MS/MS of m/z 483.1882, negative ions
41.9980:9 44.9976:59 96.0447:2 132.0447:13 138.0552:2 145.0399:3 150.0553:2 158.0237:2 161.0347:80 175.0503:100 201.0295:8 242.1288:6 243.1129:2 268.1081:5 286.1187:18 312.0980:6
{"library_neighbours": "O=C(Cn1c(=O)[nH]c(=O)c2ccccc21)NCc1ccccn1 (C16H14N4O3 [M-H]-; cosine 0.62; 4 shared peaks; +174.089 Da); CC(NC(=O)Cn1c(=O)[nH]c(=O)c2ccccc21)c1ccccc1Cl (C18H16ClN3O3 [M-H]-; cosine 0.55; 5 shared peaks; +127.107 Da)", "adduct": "[M+HCOO]-", "candidate_formulas": "C23H26N4O5 (-0.7 ppm), C26H31ClN2S (+0.8 ppm), C17H31ClN4O7 (+4.3 ppm); 86 CHNOPSFCl formulas within 5 ppm", "formula": "C23H26N4O5", "precursor_ion": "C24H27N4O7-", "fragments": "312.0980 C16H14N3O4-, 286.1187 C15H16N3O3-, 41.9980 CNO-", "rdbe": "13", "smiles": "O=C(CCn1c(=O)c2ccccc2n(CC(=O)NC2CCCC2)c1=O)NCc1ccco1", "instrument": "Orbitrap ID-X", "collision_energy": "NCE 60%"}
